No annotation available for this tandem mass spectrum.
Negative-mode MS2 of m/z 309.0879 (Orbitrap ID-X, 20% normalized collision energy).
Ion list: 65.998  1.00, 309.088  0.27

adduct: [M-H]-
neutral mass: 310.0954
precursor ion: C17H13N2O4-
formula: C17H14N2O4
groups: amide; methoxy; benzene ring
smiles: COc1cc(C(=O)Nc2ccc(Oc3ccccc3)cc2)on1
